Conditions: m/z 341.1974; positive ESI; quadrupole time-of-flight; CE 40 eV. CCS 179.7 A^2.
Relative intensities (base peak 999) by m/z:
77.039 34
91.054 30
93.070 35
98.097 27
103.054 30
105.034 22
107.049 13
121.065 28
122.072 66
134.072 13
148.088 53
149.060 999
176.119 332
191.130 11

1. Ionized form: [M+H]+
2. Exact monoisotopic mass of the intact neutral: 340.1899
3. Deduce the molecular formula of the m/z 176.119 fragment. C10H14N3+
4. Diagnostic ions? 91.054 = benzyl/tropylium; 77.039 = phenyl
5. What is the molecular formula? C19H24N4O2
6. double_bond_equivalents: 10
7. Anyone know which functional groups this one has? secondary amine; aniline nitrogen; benzene ring; piperidine
8. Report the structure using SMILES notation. Cc1ccc(N2CCCC(NCc3cccc4c3OCCO4)C2)nn1
